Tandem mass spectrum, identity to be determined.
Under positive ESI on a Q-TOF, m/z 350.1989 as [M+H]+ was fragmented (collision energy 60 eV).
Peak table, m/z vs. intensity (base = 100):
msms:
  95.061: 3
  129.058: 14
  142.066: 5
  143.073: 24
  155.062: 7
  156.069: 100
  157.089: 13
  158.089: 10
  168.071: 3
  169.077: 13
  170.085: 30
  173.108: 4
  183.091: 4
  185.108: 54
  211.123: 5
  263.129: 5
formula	C20H23N5O
smiles	CCc1ccc2nccc(N3CC(C(N)=O)C(c4cnn(C)c4)C3)c2c1
